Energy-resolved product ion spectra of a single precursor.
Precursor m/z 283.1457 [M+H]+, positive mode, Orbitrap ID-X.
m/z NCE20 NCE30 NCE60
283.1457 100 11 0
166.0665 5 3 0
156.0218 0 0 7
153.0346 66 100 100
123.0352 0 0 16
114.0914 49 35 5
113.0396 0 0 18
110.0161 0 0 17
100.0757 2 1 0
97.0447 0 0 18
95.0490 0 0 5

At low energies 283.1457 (C14H20FN2O3+) dominates the spectrum; 153.0346 (C8H6FO2+) does so at high energies.
FORMULA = C14H19FN2O3
SMILES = COc1ccc(F)cc1C(=O)NCC1CN(C)CCO1
